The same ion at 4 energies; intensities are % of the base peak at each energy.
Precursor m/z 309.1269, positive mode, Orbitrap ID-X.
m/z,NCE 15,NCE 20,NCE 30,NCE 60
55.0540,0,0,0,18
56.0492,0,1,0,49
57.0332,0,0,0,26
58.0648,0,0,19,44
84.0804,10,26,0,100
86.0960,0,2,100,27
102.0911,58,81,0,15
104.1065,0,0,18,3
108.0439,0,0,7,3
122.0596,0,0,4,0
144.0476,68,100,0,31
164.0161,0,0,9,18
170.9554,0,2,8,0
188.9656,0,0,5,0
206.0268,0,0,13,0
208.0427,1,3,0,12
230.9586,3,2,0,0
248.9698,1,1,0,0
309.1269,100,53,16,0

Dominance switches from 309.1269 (C15H21N2O3S+) to 84.0804 (C5H10N+) across the collision energy range.
1. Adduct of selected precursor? [M+H]+
2. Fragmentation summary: 208.0427 C10H10NO2S+; 206.0268 C10H8NO2S+; 164.0161 C8H6NOS+; 144.0476 C6H10NOS+; 102.0911 C5H12NO+; 86.0960 C5H12N+; 84.0804 C5H10N+; 58.0648 C3H8N+
3. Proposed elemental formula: C15H20N2O3S
4. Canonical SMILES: CCOC(=O)c1ccc(NC(=S)N2CCC(O)CC2)cc1
